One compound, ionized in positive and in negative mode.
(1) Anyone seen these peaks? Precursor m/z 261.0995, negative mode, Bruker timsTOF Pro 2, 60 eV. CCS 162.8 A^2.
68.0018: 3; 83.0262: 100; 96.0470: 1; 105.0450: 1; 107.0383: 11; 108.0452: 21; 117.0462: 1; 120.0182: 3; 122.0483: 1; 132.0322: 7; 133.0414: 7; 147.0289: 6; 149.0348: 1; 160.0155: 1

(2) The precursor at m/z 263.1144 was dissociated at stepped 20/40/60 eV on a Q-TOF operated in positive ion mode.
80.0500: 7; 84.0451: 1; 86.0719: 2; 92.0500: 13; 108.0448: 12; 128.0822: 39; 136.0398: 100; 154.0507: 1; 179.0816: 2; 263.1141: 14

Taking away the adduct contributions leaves 262.1068 from 261.0995 as [M-H]-; 262.1071 from 263.1144 as [M+H]+.
Formula: C12H14N4O3
Fragments: from the [M+H]+ precursor, 136.0398 C7H6NO2+; 128.0822 C5H10N3O+; 108.0448 C6H6NO+; 92.0500 C6H6N+; 80.0500 C5H6N+
Smiles: Cc1nc(CN(C)C(=O)c2cncc(C)c2O)no1
Name: 4-hydroxy-N,5-dimethyl-N-[(5-methyl-1,2,4-oxadiazol-3-yl)methyl]pyridine-3-carboxamide
